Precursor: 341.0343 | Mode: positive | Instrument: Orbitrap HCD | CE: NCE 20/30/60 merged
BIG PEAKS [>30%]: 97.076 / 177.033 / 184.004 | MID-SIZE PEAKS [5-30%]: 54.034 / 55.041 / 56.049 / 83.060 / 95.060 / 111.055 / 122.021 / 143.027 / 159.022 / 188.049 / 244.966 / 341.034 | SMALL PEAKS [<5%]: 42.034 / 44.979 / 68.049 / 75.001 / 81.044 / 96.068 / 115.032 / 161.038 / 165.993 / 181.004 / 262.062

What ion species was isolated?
[M+H]+
Empirical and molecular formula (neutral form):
C10H11F3N4O2S2
Assigned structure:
Cc1cnn(C)c1S(=O)(=O)NCc1nc(C(F)(F)F)cs1
